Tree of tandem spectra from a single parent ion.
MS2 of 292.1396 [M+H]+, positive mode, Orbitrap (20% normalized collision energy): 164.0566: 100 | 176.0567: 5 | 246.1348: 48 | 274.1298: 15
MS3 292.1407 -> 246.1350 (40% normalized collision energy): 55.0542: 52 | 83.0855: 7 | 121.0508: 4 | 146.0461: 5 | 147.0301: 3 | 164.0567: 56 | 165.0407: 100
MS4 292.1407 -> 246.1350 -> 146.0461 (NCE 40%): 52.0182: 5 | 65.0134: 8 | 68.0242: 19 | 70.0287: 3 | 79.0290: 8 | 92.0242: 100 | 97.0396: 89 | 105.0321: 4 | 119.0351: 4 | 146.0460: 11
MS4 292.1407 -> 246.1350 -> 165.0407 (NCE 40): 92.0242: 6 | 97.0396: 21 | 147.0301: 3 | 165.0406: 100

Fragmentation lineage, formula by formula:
C13H18N5O3+ -(CH2O2)-> C12H16N5O+ -(C6H12O)-> C6H4N5+
Top-ranked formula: C13H17N5O3
Identify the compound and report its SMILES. n1cccn2nc(C(=O)NCC(CC)(CC)C(=O)O)nc12
